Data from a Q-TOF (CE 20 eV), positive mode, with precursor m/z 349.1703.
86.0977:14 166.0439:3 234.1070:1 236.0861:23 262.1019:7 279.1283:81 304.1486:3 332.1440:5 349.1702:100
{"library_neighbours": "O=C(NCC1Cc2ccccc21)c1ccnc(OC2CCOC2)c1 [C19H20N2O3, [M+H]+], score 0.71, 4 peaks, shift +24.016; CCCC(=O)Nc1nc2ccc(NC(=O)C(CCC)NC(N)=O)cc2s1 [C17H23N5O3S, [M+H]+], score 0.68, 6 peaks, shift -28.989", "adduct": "[M+H]+", "formula": "C17H24N4O2S", "fragments": "332.1440 C17H22N3O2S+, 279.1283 C13H19N4OS+, 262.1019 C13H16N3OS+, 236.0861 C11H14N3OS+, 86.0977 C5H12N+", "smiles": "CCCC(=O)Nc1nc2ccc(NC(=O)C(C)(N)CCC)cc2s1"}
